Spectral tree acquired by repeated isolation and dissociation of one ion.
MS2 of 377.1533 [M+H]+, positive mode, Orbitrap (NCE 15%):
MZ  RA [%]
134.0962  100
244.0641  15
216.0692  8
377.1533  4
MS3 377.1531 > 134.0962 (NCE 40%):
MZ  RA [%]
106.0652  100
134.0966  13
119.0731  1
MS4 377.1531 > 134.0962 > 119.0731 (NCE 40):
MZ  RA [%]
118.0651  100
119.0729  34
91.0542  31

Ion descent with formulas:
C19H25N2O4S+ -(C10H13NO4S)-> C9H12N+ -(CH3)-> C8H9N+
1. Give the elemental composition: C19H24N2O4S
2. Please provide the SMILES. c12ccccc1CCCN2C(=O)CNC(=O)C1CC12CCS(=O)(=O)CC2
